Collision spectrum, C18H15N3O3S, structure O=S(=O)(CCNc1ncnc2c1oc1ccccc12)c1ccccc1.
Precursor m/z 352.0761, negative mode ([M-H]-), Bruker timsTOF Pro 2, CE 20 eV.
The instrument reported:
Intense, 30-100%: 155.017 / 184.053 | Moderate, 5-30%: 140.997 / 141.010 / 352.074
CCS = 183.8
